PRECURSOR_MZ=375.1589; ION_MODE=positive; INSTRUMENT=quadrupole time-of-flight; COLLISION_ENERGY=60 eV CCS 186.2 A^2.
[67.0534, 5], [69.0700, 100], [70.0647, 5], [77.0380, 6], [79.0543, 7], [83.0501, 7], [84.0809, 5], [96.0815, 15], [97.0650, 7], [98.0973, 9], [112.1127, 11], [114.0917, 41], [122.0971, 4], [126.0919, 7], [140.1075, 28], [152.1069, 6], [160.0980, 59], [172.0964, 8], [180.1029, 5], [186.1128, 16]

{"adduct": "[M+H]+", "neutral_mass": "374.1512", "formula": "C16H26N2O6S", "precursor_ion": "C16H27N2O6S+", "fragments": "160.0980 C7H14NO3+; 114.0917 C6H12NO+; 69.0700 C5H9+", "smiles": "O=C(O)C(O)C1CCCN(S(=O)(=O)C2CN(C(=O)C3CCCC3)C2)C1"}
